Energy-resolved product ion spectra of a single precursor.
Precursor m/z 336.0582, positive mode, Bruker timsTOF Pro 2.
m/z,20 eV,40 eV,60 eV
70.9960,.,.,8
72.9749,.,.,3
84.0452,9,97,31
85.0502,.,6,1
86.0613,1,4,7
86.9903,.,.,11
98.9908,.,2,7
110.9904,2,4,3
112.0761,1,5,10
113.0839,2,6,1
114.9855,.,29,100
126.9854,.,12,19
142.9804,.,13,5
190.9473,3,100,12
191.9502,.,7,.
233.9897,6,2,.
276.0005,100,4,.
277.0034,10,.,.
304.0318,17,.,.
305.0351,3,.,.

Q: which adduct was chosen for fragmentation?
[M+H]+
Annotate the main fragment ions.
304.0318 C11H14NO5S2+; 276.0005 C9H10NO5S2+; 190.9473 C5H3O4S2+; 142.9804 C5H3O3S+; 126.9854 C5H3O2S+; 112.0761 C6H10NO+; 84.0452 C4H6NO+
Formula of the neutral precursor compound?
C12H17NO6S2
Identify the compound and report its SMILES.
COCCC1COCCN1S(=O)(=O)c1cc(C(=O)O)cs1
